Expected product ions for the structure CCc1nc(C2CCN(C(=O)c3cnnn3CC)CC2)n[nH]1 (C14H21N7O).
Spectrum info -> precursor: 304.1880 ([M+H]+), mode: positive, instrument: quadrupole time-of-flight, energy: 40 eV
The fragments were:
30-100%	98.072 [C4H8N3+] 124.088 [C6H10N3+] 164.119 [C9H14N3+] 179.130 [C9H15N4+]
5-30%	82.066 [C5H8N+] 92.050 [C6H6N+] 109.077 [C6H9N2+] 110.073 [C5H8N3+] 123.093 [C7H11N2+] 136.088 [C7H10N3+] 138.104 [C7H12N3+] 148.088 [C8H10N3+] 149.096 150.103 [C8H12N3+] 151.101 162.103 [C9H12N3+] 179.094 [C8H11N4O+] 181.146 [C9H17N4+] 188.119 207.126 [C10H15N4O+]
